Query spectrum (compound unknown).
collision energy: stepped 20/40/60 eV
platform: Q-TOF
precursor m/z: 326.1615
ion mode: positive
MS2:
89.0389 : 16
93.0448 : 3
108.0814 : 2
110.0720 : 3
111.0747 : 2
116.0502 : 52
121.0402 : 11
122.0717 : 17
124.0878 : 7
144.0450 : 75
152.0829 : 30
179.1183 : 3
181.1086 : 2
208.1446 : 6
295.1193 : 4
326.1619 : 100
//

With [M+H]+ as the ion type, we get M = 326.1615 - 1.0073 = 325.1542.
Accurate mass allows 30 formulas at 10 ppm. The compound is C17H19N5O2 (+1.1 ppm, 11 rings plus double bonds).
Fragments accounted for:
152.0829 C7H10N3O+, loss of C10H10N2O
144.0450 C9H6NO+, loss of C8H14N4O
124.0878 C6H10N3+, loss of C11H10N2O2
122.0717 C6H8N3+, loss of C11H12N2O2
121.0402 C6H5N2O+, loss of C11H15N3O
116.0502 C8H6N+, loss of C9H14N4O2
89.0389 C7H5+, loss of C10H15N5O2
Portions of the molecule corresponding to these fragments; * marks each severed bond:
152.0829 *CC1OCCC1c1ncn[nH]1
144.0450 *C(=O)c1ccc(C#N)cc1C
116.0502 *c1ccc(C#N)cc1C
89.0389 *c1ccc(*)c(C)c1
The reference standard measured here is 4-cyano-N,2-dimethyl-N-{[(2S,3S)-3-(1H-1,2,4-triazol-5-yl)oxolan-2-yl]methyl}benzamide, C17H19N5O2, Cc1cc(C#N)ccc1C(=O)N(C)CC1OCCC1c1ncn[nH]1.
